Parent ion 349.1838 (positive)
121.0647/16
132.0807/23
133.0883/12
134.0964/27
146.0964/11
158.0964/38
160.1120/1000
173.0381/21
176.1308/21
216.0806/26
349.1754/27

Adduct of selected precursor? [M+H]+
What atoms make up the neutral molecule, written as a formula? C18H22F2N4O
Ion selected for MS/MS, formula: C18H23F2N4O+
Annotated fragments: 160.1120 C11H14N+, 158.0964 C11H12N+
Structural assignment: CN(C(=O)c1ccnn1CC(F)F)C1CCCN(c2ccccc2)C1
Instrument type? Orbitrap ID-X
Collision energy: NCE 30%
